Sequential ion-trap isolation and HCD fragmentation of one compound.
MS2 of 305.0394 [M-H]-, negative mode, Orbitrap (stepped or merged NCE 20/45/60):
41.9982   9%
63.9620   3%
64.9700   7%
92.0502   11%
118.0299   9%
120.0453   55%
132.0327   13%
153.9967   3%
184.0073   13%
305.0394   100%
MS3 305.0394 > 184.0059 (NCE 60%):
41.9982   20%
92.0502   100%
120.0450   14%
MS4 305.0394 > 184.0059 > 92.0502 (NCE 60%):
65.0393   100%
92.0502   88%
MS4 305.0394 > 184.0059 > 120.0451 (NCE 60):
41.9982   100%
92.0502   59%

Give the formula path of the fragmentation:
C14H10FN2O3S- -(C7H4FN)-> C7H6NO3S- -(CO3S)-> C6H6N-
C14H10FN2O3S- -(C7H4FN)-> C7H6NO3S- -(O2S)-> C7H6NO-
FORMULA: C14H11FN2O3S
SMILES: O=C1Nc2ccccc2S(=O)(=O)N1Cc1ccc(F)cc1
NAME: 2-[(4-fluorophenyl)methyl]-3,4-dihydro-2H-1lambda6,2,4-benzothiadiazine-1,1,3-trione
